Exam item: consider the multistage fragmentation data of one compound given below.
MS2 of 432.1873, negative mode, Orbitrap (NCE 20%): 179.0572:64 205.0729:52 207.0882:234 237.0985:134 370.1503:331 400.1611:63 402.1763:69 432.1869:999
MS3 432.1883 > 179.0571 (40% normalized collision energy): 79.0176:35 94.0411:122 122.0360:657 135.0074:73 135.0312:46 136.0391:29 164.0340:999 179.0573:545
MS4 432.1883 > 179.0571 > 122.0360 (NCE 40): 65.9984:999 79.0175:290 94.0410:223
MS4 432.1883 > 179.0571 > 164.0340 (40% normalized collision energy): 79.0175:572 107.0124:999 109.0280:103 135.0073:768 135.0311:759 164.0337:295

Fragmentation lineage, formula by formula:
C20H26N5O6- -(C13H19NO4)-> C7H7N4O2- -(C2H3NO)-> C5H4N3O-
C20H26N5O6- -(C13H19NO4)-> C7H7N4O2- -(CH3)-> C6H4N4O2-
Adduct	[M-H]-
Formula	C20H27N5O6
Name	Sdz mks 492
Smiles	COCCn1c(NC(CO)c2ccc(OC)c(OC)c2)nc2c1c(=O)n(C)c(=O)n2C
